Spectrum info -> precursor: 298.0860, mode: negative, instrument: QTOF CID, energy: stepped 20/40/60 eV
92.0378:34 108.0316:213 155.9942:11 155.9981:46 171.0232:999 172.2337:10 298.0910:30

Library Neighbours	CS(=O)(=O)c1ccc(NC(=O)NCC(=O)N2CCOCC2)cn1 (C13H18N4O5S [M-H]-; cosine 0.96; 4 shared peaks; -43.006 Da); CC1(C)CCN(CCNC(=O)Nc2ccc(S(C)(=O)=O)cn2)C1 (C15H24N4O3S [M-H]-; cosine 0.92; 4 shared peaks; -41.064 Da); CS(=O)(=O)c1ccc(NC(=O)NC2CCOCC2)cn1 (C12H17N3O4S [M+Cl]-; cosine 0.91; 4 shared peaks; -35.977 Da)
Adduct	[M-H]-
Formula	C12H17N3O4S
Fragments	171.0232 C6H7N2O2S-; 155.9981 C5H4N2O2S-; 92.0378 C5H4N2-
Smiles	CS(=O)(=O)c1ccc(NC(=O)NCC2CCCO2)cn1
